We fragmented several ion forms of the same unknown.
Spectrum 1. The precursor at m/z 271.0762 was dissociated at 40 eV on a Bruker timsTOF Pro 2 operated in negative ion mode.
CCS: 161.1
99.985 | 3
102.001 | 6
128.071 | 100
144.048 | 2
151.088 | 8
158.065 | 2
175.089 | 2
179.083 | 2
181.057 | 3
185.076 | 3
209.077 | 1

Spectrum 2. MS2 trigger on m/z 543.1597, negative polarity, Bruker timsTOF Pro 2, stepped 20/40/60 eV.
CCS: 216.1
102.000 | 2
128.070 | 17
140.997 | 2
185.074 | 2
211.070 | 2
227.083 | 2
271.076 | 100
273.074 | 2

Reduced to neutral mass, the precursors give 272.0835 from 271.0762 as [M-H]-; 272.0835 from 543.1597 as [2M-H]-.
- Candidate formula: C11H16N2O4S
- Main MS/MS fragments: from the [2M-H]- precursor, 271.076 C11H15N2O4S-; 128.070 C6H10NO2-
- Can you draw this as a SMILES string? CC1(C(=O)O)CCCN1C(=O)CN1CSCC1=O
- Assigned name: 2-methyl-1-[2-(4-oxo-1,3-thiazolidin-3-yl)acetyl]pyrrolidine-2-carboxylic acid
